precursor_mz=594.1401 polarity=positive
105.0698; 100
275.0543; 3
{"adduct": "[M+H]+", "formula": "C34H27NO5S2", "rdbe": "22", "groups": "amide; sulfone; ketone; methoxy; benzene ring; thiophene", "smiles": "COc1ccc(C(=O)c2ccccc2-c2ccc3c(c2)S(=O)(=O)Cc2cc(C(=O)NCc4ccc(C)cc4)sc2-3)cc1", "instrument": "Orbitrap ID-X", "collision_energy": "30% (normalized)"}
